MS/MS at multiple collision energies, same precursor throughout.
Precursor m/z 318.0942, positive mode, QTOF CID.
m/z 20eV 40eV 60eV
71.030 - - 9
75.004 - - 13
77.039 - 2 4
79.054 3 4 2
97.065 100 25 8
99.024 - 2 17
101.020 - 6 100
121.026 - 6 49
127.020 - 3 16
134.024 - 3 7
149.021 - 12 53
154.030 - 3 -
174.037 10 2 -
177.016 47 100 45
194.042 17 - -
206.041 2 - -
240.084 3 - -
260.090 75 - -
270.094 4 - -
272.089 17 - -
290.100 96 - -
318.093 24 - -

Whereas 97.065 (C6H9O+) is the most intense fragment under gentle conditions, 101.020 (C5H3F2+) prevails under harsh ones.
1. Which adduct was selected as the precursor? [M+H-NH3]+
2. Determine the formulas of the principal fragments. 290.100 C13H15F3NO3+; 272.089 C13H13F3NO2+; 260.090 C12H13F3NO2+; 194.042 C7H7F3NO2+; 177.016 C7H4F3O2+; 149.021 C6H4F3O+; 121.026 C5H4F3+; 101.020 C5H3F2+
3. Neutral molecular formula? C14H17F3N2O4
4. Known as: 4-({[5-methyl-2-(trifluoromethyl)furan-3-yl]formamido}methyl)oxane-4-carboxamide
5. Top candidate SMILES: Cc1cc(C(=O)NCC2(C(N)=O)CCOCC2)c(C(F)(F)F)o1
